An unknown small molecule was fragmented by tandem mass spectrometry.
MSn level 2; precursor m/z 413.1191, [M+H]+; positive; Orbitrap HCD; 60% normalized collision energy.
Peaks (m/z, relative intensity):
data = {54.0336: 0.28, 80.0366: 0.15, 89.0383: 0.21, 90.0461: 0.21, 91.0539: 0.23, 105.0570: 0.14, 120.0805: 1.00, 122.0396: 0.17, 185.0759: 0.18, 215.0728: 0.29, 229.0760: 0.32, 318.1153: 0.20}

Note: [M+H]+ assumed; M = 413.1191 - 1.0073 = 412.1118 Da.
5 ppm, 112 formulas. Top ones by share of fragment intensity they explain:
C13H25ClN6O3S2 0.0 ppm, 100%
C19H17FN6O2S +0.1 ppm, 100%
C12H25N6O4PS2 +0.5 ppm, 100%
C17H11F3N10 -0.5 ppm, 100%
C27H13FN4 -1.5 ppm, 100%
Coverage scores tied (C19H17FN6O2S, C17H11F3N10); formula set to C19H17FN6O2S (+0.1 ppm, RDBE 14).
Main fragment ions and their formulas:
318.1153 C18H13FN5+, loss of CH5NO2S
215.0728 C11H8FN4+, loss of C8H10N2O2S
91.0539 C7H7+, loss of C12H11FN6O2S; benzyl/tropylium
89.0383 C7H5+, loss of C12H13FN6O2S
Candidate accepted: c1cc2nnc(-c3ccccc3F)n2nc1NCc1ccc(S(=O)(=O)NC)cc1, C19H17FN6O2S.
